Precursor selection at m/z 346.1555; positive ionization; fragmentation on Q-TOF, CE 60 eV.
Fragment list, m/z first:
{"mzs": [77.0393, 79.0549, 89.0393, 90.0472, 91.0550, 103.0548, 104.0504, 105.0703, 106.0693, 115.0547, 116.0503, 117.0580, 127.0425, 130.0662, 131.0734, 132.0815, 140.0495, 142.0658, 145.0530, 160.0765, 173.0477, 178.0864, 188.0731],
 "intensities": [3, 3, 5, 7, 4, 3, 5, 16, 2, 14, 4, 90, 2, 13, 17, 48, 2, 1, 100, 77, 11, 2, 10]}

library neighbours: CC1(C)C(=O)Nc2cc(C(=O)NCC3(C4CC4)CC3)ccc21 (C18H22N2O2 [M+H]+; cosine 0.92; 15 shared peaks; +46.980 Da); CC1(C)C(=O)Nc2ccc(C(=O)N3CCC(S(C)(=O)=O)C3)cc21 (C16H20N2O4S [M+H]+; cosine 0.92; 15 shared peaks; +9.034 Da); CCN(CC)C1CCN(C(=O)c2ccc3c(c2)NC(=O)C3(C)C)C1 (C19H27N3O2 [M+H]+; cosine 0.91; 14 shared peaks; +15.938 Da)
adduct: [M+H]+
neutral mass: 345.1477
formula: C21H19N3O2
groups: amide, lactam, nitrile, benzene ring
smiles: c1(C(=O)NC2(c3cccc(C#N)c3)CC2)ccc2c(c1)NC(=O)C2(C)C
